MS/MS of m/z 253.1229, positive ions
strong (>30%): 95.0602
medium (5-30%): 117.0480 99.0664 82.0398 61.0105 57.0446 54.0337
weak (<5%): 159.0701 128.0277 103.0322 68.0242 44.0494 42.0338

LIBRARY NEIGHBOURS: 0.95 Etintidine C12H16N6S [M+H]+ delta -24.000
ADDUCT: [M+H]+
FORMULA: C10H16N6S
FRAGMENTS: 117.0480 C4H9N2S+, 99.0664 C3H7N4+, 95.0602 C5H7N2+, 82.0398 C3H4N3+, 61.0105 C2H5S+, 57.0446 C2H5N2+, 54.0337 C3H4N+, 44.0494 C2H6N+
CLASS: Organoheterocyclic compounds > Azoles > Imidazoles
GROUPS: nitrile; guanidine; thioether; imidazole
SMILES: N(C#N)C(=NC)NCCSCc1nc[nH]c1C
NAME: cimetidine
INSTRUMENT: Orbitrap ID-X
COLLISION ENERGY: 60% (normalized)
